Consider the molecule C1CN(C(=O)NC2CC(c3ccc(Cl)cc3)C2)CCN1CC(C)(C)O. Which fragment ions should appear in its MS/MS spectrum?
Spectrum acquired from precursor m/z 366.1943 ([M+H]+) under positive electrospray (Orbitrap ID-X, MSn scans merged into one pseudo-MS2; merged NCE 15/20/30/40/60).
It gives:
41.039 (I=2)(C3H5+)  42.034 (I=6)(C2H4N+)  44.050 (I=4)(C2H6N+)  55.054 (I=10)(C4H7+)  56.049 (I=19)(C3H6N+)  57.070 (I=7)(C4H9+)  70.065 (I=7)(C4H8N+)  84.068 (I=4)(C4H8N2+)  84.081 (I=4)(C5H10N+)  85.076 (I=9)(C4H9N2+)  86.096 (I=8)(C5H12N+)  98.096 (I=8)(C6H12N+)  112.112 (I=12)(C7H14N+)  141.139 (I=51)(C8H17N2+)  159.149 (I=100)(C8H19N2O+)
